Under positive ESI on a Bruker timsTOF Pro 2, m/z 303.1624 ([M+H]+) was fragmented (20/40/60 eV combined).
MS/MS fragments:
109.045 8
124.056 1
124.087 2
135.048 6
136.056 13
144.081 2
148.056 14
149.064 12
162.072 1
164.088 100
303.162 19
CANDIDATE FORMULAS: C14H24FN2O2P (-2.7 ppm), C16H19FN4O (+2.8 ppm), C11H19F5N4 (+7.1 ppm), C15H23FO5 (+7.2 ppm); 22 CHNOPSFCl formulas within 10 ppm
FORMULA: C16H19FN4O
DIAGNOSTIC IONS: 109.045 = fluorobenzyl
RDBE: 9
GROUPS: amide; aniline nitrogen; benzene ring; pyrazole; aryl fluoride
SMILES: c12ccc(F)cc1CCCN2CC(=O)Nc1cc(C)nn1C
